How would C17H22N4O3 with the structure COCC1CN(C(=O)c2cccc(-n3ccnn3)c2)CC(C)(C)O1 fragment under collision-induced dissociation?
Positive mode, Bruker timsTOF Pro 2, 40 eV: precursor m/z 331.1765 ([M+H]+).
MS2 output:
75.0235:14 = C6H3+
84.0808:3 = C5H10N+
89.0391:15 = C7H5+
116.0499:91 = C8H6N+
144.0448:100 = C9H6NO+
